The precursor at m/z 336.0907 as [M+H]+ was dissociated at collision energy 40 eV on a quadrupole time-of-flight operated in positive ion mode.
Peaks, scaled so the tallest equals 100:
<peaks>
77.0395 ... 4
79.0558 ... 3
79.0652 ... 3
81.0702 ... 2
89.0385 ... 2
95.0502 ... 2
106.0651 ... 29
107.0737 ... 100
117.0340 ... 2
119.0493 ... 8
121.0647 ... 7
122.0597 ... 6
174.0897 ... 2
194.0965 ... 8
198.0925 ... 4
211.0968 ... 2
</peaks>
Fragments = 121.0647 C8H9O+, 119.0493 C8H7O+, 107.0737 C7H9N+, 106.0651 C7H8N+, 77.0395 C6H5+
Formula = C16H17NO5S
Groups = carboxylic acid; methoxy; aniline nitrogen; sulfonamide; benzene ring
Name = 2-{4-methoxy-3-[(3-methylphenyl)sulfamoyl]phenyl}acetic acid
Smiles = COc1ccc(CC(=O)O)cc1S(=O)(=O)Nc1cccc(C)c1
